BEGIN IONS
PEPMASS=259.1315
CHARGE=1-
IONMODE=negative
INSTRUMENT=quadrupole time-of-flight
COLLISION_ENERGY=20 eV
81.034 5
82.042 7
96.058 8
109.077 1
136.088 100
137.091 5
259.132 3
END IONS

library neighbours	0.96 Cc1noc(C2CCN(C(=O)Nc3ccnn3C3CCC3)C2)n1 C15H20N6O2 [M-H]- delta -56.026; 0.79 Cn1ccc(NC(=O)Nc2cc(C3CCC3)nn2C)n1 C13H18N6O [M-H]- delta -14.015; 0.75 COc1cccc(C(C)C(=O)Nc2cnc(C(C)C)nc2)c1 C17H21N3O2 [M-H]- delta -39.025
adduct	[M-H]-
formula	C12H16N6O
fragments	136.088 C7H10N3-, 96.058 C4H6N3-, 82.042 C3H4N3-
groups	urea, pyrazole
smiles	Cn1ccc(NC(=O)Nc2ccnn2CC2CC2)n1
